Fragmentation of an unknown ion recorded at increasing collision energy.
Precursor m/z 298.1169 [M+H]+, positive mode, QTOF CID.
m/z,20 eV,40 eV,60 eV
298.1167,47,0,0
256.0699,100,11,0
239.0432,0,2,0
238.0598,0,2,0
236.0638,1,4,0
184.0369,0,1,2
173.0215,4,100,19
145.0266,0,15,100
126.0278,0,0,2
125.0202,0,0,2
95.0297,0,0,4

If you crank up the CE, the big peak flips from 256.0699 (C11H9F3N3O+) to 145.0266 (C7H4F3+).
fragments: 256.0699 C11H9F3N3O+; 173.0215 C8H4F3O+; 145.0266 C7H4F3+
formula: C14H14F3N3O
smiles: CC(C)n1cc(NC(=O)c2cccc(C(F)(F)F)c2)cn1
name: N-[1-(propan-2-yl)-1H-pyrazol-4-yl]-3-(trifluoromethyl)benzamide
